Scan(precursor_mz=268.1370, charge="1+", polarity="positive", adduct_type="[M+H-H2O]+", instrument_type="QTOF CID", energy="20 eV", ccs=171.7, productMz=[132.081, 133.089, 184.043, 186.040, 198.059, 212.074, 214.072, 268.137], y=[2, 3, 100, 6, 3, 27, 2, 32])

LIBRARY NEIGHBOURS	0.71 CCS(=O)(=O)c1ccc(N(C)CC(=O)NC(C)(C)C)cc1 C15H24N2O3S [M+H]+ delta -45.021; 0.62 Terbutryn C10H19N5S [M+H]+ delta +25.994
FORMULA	C14H23NO3S
FRAGMENTS	212.074 C10H14NO2S+, 198.059 C9H12NO2S+, 184.043 C8H10NO2S+, 133.089 C9H11N+
GROUPS	sulfone; alcohol; aniline nitrogen; benzene ring
SMILES	CCC(C)C(C)(O)CNc1ccc(S(C)(=O)=O)cc1
